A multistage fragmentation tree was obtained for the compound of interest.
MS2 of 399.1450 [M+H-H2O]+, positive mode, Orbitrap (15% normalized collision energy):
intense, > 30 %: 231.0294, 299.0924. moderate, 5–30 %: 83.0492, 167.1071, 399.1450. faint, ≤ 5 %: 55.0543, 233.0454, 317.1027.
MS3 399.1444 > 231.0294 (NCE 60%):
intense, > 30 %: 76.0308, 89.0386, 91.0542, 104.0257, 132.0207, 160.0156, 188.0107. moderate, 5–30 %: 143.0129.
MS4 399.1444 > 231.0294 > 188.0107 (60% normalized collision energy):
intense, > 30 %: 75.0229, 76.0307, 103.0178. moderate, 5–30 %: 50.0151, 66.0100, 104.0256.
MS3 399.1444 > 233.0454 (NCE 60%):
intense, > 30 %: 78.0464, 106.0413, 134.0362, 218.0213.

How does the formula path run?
C22H23O7+ -(C10H16O2)-> C12H7O5+ -(C2H3O)-> C10H4O4+
C22H23O7+ -(C10H14O2)-> C12H9O5+
Molecular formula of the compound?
C22H24O8
What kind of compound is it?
Furanocoumarins
Tentative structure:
CC=C(C)C(=O)OC(COc1c2occc2c(OC)c2ccc(=O)oc12)C(C)(C)O
